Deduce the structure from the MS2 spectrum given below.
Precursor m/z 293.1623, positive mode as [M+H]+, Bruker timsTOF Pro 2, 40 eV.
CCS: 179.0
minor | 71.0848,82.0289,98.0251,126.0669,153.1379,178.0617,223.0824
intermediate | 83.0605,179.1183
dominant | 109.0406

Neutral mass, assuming [M+H]+: 293.1623 - 1.0073 = 292.1550 Da.
Searched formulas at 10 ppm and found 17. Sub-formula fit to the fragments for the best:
C14H20N4O3 +5.1 ppm, 100%
C9H18F2N8O -7.3 ppm, 95%
C8H21N8O2P +8.6 ppm, 97%
C19H20N2O -8.7 ppm, 94%
C11H22ClFN6 -9.7 ppm, 95%
Anyone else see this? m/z 153.1379 fits C9H17N2+ from C14H20N4O3 but nothing from C8H21N8O2P.
C14H20N4O3 explains the most fragment signal, so it is taken as the formula (+5.1 ppm, 7 rings plus double bonds).
Subformula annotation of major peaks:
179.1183 C10H15N2O+, loss of C4H6N2O2
109.0406 C5H5N2O+, loss of C9H16N2O2
83.0605 C4H7N2+, loss of C10H14N2O3
Substructures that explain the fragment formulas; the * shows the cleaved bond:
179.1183 *C(=O)c1cnn(CCC(C)C)c1C
109.0406 *C(=O)c1cnn(*)c1C
83.0605 *c1cnn(*)c1C
Taken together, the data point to Cc1c(C(=O)NC2CC(=O)NC2=O)cnn1CCC(C)C (C14H20N4O3).
